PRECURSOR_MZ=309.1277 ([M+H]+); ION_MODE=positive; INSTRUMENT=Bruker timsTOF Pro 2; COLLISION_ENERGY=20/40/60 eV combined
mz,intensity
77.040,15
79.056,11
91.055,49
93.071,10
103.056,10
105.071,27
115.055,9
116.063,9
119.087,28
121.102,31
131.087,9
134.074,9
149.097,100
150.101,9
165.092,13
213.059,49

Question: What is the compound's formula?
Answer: C15H20N2O3S
Question: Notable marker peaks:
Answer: 77.040 = phenyl
Question: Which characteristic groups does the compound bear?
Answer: methoxy; benzene ring; pyrazole
Question: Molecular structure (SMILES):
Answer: COc1c(C)cc(S(=O)(=O)n2nc(C)cc2C)c(C)c1C
